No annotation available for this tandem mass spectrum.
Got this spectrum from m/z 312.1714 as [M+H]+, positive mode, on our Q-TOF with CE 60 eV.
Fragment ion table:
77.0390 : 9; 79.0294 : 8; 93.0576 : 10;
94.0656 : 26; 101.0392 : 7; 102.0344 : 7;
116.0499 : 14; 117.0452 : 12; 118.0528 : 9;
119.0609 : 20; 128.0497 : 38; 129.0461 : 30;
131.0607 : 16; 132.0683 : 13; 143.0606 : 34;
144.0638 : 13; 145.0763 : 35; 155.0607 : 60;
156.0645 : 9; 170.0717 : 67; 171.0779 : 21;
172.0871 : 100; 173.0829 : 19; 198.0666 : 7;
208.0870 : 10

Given [M+H]+, one obtains M = 312.1714 - 1.0073 = 311.1641 Da.
Tolerance 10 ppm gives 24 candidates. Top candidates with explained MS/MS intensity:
C11H21N9S +0.2 ppm, 64%
C18H21N3O2 +2.4 ppm, 85%
C8H19F2N9O2 +3.7 ppm, 79%
C11H18FN9O +7.4 ppm, 70%
C13H19F2N7 -9.2 ppm, 64%
C18H21N3O2 accounts for the largest share of fragment intensity and is selected (+2.4 ppm, RDBE 10).
Working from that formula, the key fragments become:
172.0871 C10H10N3+, loss of C8H12O2
170.0717 C10H8N3+, loss of C8H14O2
155.0607 C10H7N2+, loss of C8H15NO2
128.0497 C9H6N+, loss of C9H16N2O2
94.0656 C6H8N+, loss of C12H14N2O2
Answer: C18H21N3O2, CCC1CC(C(=O)Nc2ccc(-c3ncccn3)cc2)CCO1
